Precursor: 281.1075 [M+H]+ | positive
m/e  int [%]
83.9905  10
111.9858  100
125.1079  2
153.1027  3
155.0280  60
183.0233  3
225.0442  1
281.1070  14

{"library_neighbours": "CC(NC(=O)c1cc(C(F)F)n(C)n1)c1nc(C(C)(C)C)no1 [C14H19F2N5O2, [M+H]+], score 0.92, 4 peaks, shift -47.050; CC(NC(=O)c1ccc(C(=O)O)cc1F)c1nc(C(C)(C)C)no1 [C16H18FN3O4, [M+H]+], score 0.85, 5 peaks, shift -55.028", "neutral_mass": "280.0994", "formula": "C12H16N4O2S", "smiles": "CC(NC(=O)c1cscn1)c1nc(C(C)(C)C)no1", "name": "N-[1-(3-tert-butyl-1,2,4-oxadiazol-5-yl)ethyl]-1,3-thiazole-4-carboxamide", "instrument": "Bruker timsTOF Pro 2", "collision_energy": "20/40/60 eV combined", "ccs": "163.4"}
